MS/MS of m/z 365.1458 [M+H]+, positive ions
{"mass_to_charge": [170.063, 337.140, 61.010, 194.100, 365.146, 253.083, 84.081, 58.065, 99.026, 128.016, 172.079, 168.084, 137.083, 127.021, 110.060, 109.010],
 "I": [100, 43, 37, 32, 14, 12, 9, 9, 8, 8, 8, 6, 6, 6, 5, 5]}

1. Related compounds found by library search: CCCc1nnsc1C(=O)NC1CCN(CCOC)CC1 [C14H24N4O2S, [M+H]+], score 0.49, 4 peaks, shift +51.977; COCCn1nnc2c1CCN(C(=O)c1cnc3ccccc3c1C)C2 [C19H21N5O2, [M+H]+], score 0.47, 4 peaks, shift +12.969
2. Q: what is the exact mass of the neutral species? 364.1392
3. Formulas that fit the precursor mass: C17H24N4OS2 (-1.7 ppm), C19H25ClN2OS (+2.5 ppm), C9H17F5N8O2 (-2.6 ppm), C12H27F2N2O4PS (-3.3 ppm); 50 CHNOPSFCl formulas within 5 ppm
4. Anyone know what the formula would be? C17H24N4OS2
5. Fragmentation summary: 194.100 C11H16NS+; 84.081 C5H10N+; 58.065 C3H8N+
6. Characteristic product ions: 84.081 = tetrahydropyridinium (piperidine type)
7. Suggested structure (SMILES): n1nc(CCC)c(C(=O)NCCN2CCC(c3cccs3)CC2)s1
8. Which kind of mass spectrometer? Orbitrap ID-X
9. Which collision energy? stepped or merged NCE 15/20/60
